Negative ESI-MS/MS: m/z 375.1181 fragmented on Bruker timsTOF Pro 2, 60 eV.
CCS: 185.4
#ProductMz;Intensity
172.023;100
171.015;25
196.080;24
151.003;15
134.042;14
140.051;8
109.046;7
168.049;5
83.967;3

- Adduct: [M-H]-
- What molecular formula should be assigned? C19H21FN2O3S
- Write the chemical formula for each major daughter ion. 172.023 C10H6NS-; 109.046 C7H6F-
- Functional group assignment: carboxylic acid, amide, benzene ring, piperidine, thiazole, aryl fluoride
- Known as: 3-(1-{2-[(2-fluorophenyl)methyl]-1,3-thiazole-4-carbonyl}piperidin-2-yl)propanoic acid
- Elucidated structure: O=C(O)CCC1CCCCN1C(=O)c1csc(Cc2ccccc2F)n1
